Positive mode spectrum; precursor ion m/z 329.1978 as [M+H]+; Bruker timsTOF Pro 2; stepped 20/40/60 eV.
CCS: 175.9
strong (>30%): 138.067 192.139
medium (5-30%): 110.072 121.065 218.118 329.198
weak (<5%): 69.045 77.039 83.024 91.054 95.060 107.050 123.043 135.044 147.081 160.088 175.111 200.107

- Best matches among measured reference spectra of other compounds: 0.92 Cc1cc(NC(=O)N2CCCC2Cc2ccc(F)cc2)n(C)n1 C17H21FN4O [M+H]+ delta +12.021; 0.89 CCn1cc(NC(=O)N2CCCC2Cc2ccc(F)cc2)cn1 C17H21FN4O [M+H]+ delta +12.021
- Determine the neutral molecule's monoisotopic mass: 328.1899
- Formula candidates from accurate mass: C18H24N4O2 (+1.8 ppm), C16H29N2O3P (-3.2 ppm), C17H29ClN2O2 (-3.8 ppm), C12H26F2N4O4 (-5.1 ppm); 29 CHNOPSFCl formulas within 10 ppm
- Formula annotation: C18H24N4O2
- Which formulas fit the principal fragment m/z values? 218.118 C13H16NO2+, 192.139 C12H18NO+, 138.067 C6H8N3O+, 121.065 C8H9O+, 110.072 C5H8N3+
- Motif-indicating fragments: 121.065 = methoxybenzyl; 91.054 = benzyl/tropylium
- Note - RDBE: 9
- Annotated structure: COc1ccc(CC2CCCN2C(=O)Nc2cc(C)nn2C)cc1
